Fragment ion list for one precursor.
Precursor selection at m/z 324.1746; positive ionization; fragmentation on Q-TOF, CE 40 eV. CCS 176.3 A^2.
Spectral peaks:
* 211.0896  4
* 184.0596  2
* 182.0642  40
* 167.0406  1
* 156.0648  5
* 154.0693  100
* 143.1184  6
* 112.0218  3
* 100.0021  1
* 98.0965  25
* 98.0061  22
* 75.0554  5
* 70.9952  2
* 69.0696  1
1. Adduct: [M+H]+
2. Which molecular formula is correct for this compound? C16H25N3O2S
3. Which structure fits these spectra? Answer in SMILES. C1CCCC1N(CC(N)=O)C(=O)Cc1csc(C(C)(C)C)n1
